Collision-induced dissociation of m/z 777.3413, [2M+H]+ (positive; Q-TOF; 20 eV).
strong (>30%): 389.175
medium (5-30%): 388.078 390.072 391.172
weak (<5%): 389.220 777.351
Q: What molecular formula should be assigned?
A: C20H25ClN4O2
